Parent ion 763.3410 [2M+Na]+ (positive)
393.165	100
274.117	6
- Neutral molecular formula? C18H22N6O3
- Fragment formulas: 393.165 C18H22N6NaO3+
- What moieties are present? amide, urea, pyridine, piperidine
- Write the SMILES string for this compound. O=C(CN1CCCNC1=O)N1CCC(c2nc(-c3ccccn3)no2)CC1
- Instrument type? Bruker timsTOF Pro 2
- Energy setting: 60 eV
- Collision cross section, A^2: 250.5
